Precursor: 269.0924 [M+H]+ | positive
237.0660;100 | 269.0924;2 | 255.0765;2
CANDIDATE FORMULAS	C15H12N2O3 (+1.2 ppm), C8H12N8OS (-1.3 ppm), C13H14F2N2S (+2.0 ppm), C12H13FN2O4 (-3.0 ppm), C10H13ClN6O (+4.4 ppm); 15 CHNOPSFCl formulas within 5 ppm
FORMULA	C15H12N2O3
SMILES	[nH]1c(C(=O)OC)c(-c2ccc[nH]2)c2ccccc2c1=O
NAME	methyl 1-oxo-4-(1H-pyrrol-2-yl)-2H-isoquinoline-3-carboxylate
INSTRUMENT	Orbitrap ID-X
COLLISION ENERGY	NCE 20%
